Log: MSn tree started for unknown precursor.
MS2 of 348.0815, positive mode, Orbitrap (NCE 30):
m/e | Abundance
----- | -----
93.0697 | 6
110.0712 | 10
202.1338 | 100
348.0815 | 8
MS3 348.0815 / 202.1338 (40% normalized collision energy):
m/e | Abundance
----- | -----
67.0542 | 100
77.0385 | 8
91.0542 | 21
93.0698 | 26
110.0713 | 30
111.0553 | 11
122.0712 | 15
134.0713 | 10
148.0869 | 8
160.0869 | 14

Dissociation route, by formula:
C15H19BrN5+, minus C3H3BrN2 gives C12H16N3+
Adduct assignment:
[M+H]+
From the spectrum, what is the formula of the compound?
C15H18BrN5
Structure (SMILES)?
Cc1cncc(N2C3CCC2CC(n2cc(Br)cn2)C3)n1
